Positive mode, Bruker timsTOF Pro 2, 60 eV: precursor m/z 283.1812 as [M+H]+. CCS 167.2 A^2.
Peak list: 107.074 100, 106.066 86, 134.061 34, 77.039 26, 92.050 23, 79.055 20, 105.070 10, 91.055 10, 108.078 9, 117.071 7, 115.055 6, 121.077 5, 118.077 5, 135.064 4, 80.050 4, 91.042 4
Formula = C18H22N2O
Smiles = Cc1cc(C)cc(CCNC(=O)Cc2ccc(C)nc2)c1
